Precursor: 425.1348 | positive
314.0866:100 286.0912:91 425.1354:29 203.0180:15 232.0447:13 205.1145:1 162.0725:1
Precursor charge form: [M+H]+. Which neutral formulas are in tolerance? C15H25F4O7P (+0.3 ppm), C20H22F2N2O4S (+1.6 ppm), C15H17F5N6O3 (-1.7 ppm), C20H22F6OS (-4.8 ppm), C14H21N10O2PS (-7.6 ppm); 235 CHNOPSFCl formulas within 10 ppm. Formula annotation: C20H22F2N2O4S. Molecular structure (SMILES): O=C(Nc1ccc(F)cc1)C1CCN(S(=O)(=O)c2ccc(OCCF)cc2)CC1. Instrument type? Bruker timsTOF Pro 2. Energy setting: 20 eV. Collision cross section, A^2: 198.6.
